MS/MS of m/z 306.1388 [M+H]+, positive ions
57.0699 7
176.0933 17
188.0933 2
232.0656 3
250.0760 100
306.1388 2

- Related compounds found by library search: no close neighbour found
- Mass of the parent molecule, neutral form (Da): 305.1310
- Formula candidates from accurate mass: C14H25ClNO2P (+1.2 ppm), C8H18F3N5O4 (+1.4 ppm), C14H19N5OS (+1.6 ppm), C12H24N3O2PS (-3.8 ppm); 14 CHNOPSFCl formulas within 5 ppm
- Predicted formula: C14H19N5OS
- Interpreted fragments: 250.0760 C10H12N5OS+; 176.0933 C8H10N5+; 57.0699 C4H9+
- Annotated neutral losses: C4H8 (butene) to 250.0760
- Is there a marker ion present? 57.0699 = butyl cation
- Deduced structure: Cc1cccc(-c2nc(NC(=O)CSC(C)(C)C)n[nH]2)n1
- Instrument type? Orbitrap ID-X
- Which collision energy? NCE 30%
